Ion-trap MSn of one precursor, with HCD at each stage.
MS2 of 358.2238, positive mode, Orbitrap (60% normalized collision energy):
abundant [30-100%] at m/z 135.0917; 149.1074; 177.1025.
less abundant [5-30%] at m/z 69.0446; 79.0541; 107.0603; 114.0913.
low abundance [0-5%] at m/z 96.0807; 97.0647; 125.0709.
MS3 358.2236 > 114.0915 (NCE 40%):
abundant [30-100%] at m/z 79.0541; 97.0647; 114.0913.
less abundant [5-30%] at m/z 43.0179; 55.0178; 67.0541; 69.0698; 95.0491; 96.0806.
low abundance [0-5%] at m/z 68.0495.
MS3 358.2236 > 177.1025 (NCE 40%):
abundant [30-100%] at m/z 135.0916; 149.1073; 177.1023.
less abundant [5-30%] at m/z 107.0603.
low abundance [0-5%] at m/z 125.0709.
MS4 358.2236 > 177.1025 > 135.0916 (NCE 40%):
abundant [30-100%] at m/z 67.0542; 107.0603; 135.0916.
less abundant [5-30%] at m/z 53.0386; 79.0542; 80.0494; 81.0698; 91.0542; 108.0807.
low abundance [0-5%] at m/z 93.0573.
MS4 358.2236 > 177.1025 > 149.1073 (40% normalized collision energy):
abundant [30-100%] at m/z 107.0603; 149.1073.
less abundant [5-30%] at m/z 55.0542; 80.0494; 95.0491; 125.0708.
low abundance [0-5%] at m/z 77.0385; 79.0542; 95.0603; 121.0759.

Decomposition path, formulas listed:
C19H28N5O2+ -(C13H16N4O)-> C6H12NO+
C19H28N5O2+ -(C9H15N3O)-> C10H13N2O+ -(C2H2O)-> C8H11N2+
C19H28N5O2+ -(C9H15N3O)-> C10H13N2O+ -(CO)-> C9H13N2+
ADDUCT: [M+H]+
FORMULA: C19H27N5O2
SMILES: O=C(CCc1n[nH]c2c1CCCC2)NC1CC(Cn2cccn2)CC1O
